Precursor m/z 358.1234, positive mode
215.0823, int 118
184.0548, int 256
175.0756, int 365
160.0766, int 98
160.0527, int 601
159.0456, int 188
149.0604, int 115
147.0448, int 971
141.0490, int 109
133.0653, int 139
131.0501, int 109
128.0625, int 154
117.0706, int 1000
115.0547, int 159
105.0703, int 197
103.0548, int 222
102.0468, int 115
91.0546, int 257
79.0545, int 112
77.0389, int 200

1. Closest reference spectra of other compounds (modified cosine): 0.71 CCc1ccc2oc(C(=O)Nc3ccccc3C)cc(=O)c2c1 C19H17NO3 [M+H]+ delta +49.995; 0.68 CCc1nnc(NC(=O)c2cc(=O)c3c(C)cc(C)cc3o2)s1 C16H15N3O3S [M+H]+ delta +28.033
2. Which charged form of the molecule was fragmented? [M+H]+
3. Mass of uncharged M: 357.1147
4. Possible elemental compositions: C15H17F6NO2 (-0.6 ppm), C7H20Cl2F3N9 (-2.7 ppm), C18H19N3O3S (+4.0 ppm), C13H19F4N3O2S (+7.6 ppm); 82 CHNOPSFCl formulas within 10 ppm
5. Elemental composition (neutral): C18H19N3O3S
6. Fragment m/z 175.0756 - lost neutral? C7H9N3OS
7. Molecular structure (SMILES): CCc1ccc2oc(C(=O)Nc3nnc(CC(C)C)s3)cc(=O)c2c1
8. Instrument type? Bruker timsTOF Pro 2
9. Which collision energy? 60 eV
10. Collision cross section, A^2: 193.5
